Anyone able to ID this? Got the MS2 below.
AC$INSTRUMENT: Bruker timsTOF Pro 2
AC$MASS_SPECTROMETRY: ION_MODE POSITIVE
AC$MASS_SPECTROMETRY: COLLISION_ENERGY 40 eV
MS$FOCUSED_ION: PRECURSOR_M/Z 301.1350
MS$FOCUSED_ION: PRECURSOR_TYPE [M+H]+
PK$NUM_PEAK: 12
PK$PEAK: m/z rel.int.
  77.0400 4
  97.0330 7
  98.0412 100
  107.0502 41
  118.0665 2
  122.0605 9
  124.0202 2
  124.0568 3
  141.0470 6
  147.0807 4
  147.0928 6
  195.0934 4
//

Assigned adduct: [M+H]+. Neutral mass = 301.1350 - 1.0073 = 300.1277 Da.
Taking C17H17FN2O2 from the 36 candidates at 10 ppm (+1.1 ppm error, RDBE 10).
MS2 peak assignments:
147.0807 C10H11O+, loss of C7H7FN2O
141.0470 C6H6FN2O+, loss of C11H12O
122.0605 C7H8NO+, loss of C10H10FNO
98.0412 C5H5FN+, loss of C12H13NO2
97.0330 C5H4FN+, loss of C12H14NO2
Fragment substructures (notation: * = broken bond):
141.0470 *N(*)C(=O)c1ccncc1F
122.0605 *N(*)Cc1ccc(O)cc1
98.0412 *c1ccncc1F
97.0330 *c1ccncc1F
So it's O=C(c1ccncc1F)N(Cc1ccc(O)cc1)CC1CC1, which fits C17H17FN2O2.
